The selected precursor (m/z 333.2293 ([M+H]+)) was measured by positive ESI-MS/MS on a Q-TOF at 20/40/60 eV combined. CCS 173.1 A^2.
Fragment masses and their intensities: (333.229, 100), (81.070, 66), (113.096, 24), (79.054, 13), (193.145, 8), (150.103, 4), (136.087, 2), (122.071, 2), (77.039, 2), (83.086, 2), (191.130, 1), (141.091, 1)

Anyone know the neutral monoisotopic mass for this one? 332.2212
Formula, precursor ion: C18H29N4O2+
Annotated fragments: 193.145 C10H17N4+; 150.103 C8H12N3+; 113.096 C7H13O+; 81.070 C6H9+; 79.054 C6H7+
What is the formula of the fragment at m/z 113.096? C7H13O+
Neutral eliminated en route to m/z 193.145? C8H12O2
What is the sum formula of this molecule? C18H28N4O2
Hydrogen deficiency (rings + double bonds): 7
Functional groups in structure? amide; methoxy
Canonical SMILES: COCC1(C(=O)N2CCCN(c3ccc(C)nn3)CC2)CCCC1
